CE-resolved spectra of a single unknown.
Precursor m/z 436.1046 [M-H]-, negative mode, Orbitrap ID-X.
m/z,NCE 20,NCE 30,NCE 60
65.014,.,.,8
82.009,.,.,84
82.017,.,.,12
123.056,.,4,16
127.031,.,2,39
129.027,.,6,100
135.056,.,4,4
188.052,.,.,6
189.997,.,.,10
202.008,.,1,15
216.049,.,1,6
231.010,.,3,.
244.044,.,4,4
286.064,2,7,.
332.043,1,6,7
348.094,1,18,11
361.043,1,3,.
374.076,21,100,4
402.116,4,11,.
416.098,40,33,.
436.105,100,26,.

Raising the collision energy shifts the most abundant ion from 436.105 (C19H17F3N5O2S-) to 129.027 (C5H3F2N2-).
Fragments	416.098 C19H16F2N5O2S-, 402.116 C19H15F3N5O2-, 374.076 C18H14F2N3O2S-, 129.027 C5H3F2N2-, 123.056 C6H7N2O-
Formula	C19H18F3N5O2S
Smiles	CC1OCC2(c3cc(NC(=O)c4cnc(C(F)F)cn4)ccc3F)N=C(N)SCC12
Name	Elenbecestat
